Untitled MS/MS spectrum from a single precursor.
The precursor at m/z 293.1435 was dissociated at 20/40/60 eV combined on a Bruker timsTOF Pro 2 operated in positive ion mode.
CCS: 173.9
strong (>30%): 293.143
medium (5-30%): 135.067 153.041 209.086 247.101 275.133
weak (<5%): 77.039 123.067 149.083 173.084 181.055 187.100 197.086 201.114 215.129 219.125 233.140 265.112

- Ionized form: [M+H]+
- What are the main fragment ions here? 275.133 C14H19N4S+, 247.101 C12H15N4S+, 209.086 C9H13N4S+, 201.114 C11H13N4+, 197.086 C8H13N4S+, 149.083 C7H9N4+, 135.067 C6H7N4+, 123.067 C5H7N4+
- What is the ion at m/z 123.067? C5H7N4+
- Molecular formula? C14H20N4OS
- SMILES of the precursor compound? OC1CN(c2cc(N3CCSCC3)ncn2)CC12CC2
- Identified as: 5-[6-(thiomorpholin-4-yl)pyrimidin-4-yl]-5-azaspiro[2.4]heptan-7-ol
